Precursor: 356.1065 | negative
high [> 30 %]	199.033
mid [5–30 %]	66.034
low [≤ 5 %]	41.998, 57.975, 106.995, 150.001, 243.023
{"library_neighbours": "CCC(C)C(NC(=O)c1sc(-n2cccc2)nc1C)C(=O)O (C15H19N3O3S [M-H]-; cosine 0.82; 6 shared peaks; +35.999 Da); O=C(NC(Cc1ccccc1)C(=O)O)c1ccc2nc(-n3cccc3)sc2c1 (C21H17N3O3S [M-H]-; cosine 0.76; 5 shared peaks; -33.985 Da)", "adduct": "[M-H]-", "neutral_mass": "357.1147", "candidate_formulas": "C17H21ClFNO4 (-1.5 ppm), C18H19N3O3S (-2.6 ppm), C12H18F3N3O6 (-2.8 ppm), C8H20ClF4N7S (+3.4 ppm), C12H24ClN3O5S (+3.5 ppm); 46 CHNOPSFCl formulas within 5 ppm", "formula": "C18H19N3O3S", "precursor_ion": "C18H18N3O3S-", "diagnostic_ions": "41.998 = cyanate", "class": "Carboxylic acids and derivatives / Amino acids, peptides, and analogues", "groups": "carboxylic acid, amide, benzene ring, thiazole", "smiles": "CCC(C)C(NC(=O)c1ccc2nc(-n3cccc3)sc2c1)C(=O)O", "instrument": "Orbitrap ID-X", "collision_energy": "NCE 60%"}
